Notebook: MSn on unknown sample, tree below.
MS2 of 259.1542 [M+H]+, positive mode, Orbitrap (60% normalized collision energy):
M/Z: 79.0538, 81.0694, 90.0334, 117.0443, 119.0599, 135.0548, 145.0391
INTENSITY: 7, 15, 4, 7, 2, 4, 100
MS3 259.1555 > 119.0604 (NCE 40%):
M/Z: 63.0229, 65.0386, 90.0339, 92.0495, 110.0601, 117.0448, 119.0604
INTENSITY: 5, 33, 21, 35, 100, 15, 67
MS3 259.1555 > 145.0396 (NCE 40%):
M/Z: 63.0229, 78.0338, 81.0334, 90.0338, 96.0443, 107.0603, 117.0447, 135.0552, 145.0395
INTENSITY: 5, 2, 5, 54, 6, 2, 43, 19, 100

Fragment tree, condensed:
C14H19N4O+ -(C7H12N2O)-> C7H7N2+
C14H19N4O+ -(C6H14N2)-> C8H5N2O+
{"formula": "C14H18N4O", "smiles": "NC1CCC(NC(=O)c2cnn3ccccc23)CC1"}
